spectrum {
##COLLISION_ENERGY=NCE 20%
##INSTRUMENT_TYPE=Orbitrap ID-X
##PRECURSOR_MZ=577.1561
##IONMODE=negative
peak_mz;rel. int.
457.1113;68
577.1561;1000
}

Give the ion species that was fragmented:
[M-H]-
Calculate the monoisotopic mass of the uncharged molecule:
578.1636
Proposed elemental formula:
C27H30O14
Q: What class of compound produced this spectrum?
Isoflavonoids
Any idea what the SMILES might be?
O=c1c(-c2ccc(OC3OC(CO)C(O)C(O)C3O)cc2)coc2c(C3OC(CO)C(O)C(O)C3O)c(O)ccc12
